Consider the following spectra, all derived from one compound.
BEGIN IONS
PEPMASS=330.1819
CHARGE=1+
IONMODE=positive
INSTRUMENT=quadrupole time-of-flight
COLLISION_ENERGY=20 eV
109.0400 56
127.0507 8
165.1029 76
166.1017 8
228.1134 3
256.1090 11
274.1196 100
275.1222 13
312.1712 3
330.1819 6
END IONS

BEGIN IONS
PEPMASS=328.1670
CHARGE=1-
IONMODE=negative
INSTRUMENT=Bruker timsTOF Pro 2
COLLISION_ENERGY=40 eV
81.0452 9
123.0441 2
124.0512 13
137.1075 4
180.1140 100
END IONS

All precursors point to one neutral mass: 329.1746 from 330.1819 as [M+H]+, 329.1743 from 328.1670 as [M-H]-.
Composition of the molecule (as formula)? C18H23N3O3. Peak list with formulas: from the [M-H]- precursor, 180.1140 C9H14N3O-; 137.1075 C8H13N2-; 124.0512 C5H6N3O-; 81.0452 C4H5N2-. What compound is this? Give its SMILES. Cc1c(C(=O)NCC(C(=O)O)c2ccccc2)cnn1C(C)(C)C.
